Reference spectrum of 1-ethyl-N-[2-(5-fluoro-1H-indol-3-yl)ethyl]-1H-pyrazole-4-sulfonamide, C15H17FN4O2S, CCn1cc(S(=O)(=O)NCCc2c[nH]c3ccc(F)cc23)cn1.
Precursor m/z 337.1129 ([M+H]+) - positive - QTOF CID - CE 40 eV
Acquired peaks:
intense (> 30 %) | 162.072 [C10H9FN+]
moderate (5–30 %) | 115.055 [C9H7+],135.061,142.066,161.064
faint (≤ 5 %) | 148.056 [C9H7FN+],159.023
